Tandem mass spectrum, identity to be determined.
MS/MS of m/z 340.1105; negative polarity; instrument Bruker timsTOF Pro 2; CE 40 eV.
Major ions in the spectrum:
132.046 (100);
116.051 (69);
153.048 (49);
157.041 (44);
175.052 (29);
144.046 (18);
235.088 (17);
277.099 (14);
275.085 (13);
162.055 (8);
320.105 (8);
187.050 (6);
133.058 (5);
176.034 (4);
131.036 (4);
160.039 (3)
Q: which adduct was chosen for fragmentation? [M-H]-. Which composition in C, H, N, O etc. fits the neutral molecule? C18H16FN3O3. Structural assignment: CC(=O)Nc1cc(C(=O)N2c3ccccc3CC2C(N)=O)ccc1F.
